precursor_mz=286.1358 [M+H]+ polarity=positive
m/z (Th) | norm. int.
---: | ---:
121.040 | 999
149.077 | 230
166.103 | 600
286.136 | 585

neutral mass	285.1277
candidate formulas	C16H16FN3O (+2.7 ppm), C15H21ClFNO (-3.7 ppm), C8H20FN5O3S (+5.0 ppm), C12H22ClF2NO2 (-7.7 ppm); 21 CHNOPSFCl formulas within 10 ppm
formula	C16H16FN3O
smiles	O=C(Nc1cccnc1)N1CCCC1c1ccc(F)cc1
instrument	Bruker timsTOF Pro 2
collision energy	20 eV
ccs	167.2
